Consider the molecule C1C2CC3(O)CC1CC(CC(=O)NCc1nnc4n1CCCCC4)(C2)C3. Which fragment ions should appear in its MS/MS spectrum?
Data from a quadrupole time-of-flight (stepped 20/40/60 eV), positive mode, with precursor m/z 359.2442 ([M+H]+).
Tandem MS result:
>30% | 150.1032 [C8H12N3+],167.1297 [C8H15N4+],341.2342 [C20H29N4O+],359.2449 [C20H31N4O2+]
5-30% | 138.1032 [C7H12N3+],193.1088 [C9H13N4O+]
<5% | 91.0546 [C7H7+],93.0701 [C7H9+],96.0559 [C4H6N3+],96.0813,105.0702 [C8H9+],147.1170 [C11H15+]
